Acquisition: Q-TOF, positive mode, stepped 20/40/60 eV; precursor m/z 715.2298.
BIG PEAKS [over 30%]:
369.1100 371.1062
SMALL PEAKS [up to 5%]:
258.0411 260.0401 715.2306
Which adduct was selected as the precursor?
[2M+Na]+
What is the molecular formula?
C17H19ClN4O2
State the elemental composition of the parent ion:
C34H38Cl2N8NaO4+
